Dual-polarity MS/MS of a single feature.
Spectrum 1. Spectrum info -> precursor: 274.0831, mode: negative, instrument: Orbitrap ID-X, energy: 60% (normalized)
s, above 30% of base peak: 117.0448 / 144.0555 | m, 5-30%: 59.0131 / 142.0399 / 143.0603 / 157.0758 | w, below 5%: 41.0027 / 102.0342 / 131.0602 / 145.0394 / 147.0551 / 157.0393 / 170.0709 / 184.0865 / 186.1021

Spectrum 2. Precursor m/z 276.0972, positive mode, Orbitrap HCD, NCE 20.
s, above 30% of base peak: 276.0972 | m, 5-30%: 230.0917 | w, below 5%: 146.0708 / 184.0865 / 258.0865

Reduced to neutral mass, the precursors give 275.0904 from 274.0831 as [M-H]-, 275.0899 from 276.0972 as [M+H]+.
Neutral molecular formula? C13H13N3O4. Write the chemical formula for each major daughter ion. from the [M+H]+ precursor, 258.0865 C13H12N3O3+, 230.0917 C12H12N3O2+. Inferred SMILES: O=C(O)CCC(Nc1ncnc2ccccc12)C(=O)O.
